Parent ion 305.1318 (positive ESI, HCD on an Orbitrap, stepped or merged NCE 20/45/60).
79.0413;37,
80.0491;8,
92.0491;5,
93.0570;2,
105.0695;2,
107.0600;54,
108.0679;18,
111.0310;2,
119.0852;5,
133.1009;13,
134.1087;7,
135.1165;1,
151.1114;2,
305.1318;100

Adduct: [M+H]+
Formula: C16H20N2O2S
Precursor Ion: C16H21N2O2S+
Fragments: 134.1087 C10H14+; 133.1009 C10H13+; 119.0852 C9H11+; 108.0679 C6H8N2+; 107.0600 C6H7N2+; 92.0491 C6H6N+; 80.0491 C5H6N+; 79.0413 C5H5N+
Groups: sulfonamide, benzene ring, pyridine
Smiles: Cc1cc(S(=O)(=O)NCc2cccnc2)c(C)c(C)c1C
